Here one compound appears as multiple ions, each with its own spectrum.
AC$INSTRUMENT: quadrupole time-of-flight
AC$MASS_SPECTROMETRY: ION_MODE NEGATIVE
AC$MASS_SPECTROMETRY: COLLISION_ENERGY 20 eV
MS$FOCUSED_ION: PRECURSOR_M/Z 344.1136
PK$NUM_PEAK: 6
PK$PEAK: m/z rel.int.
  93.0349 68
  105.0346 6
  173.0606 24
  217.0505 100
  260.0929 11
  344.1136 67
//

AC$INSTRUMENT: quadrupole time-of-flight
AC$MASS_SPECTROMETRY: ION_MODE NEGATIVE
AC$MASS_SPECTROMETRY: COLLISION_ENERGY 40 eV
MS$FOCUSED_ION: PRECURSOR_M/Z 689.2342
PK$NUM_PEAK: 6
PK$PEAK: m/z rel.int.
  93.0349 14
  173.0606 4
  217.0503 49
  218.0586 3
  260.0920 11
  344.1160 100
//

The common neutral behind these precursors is 345.1209 from 344.1136 as [M-H]-, 345.1207 from 689.2342 as [2M-H]-.
formula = C18H19NO6
fragments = from the [M-H]- precursor, 260.0929 C14H14NO4-, 217.0505 C12H9O4-, 173.0606 C11H9O2-, 105.0346 C7H5O-, 93.0349 C6H5O-
smiles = O=C(O)CC1CN(C(=O)c2occc2COc2ccccc2)CCO1
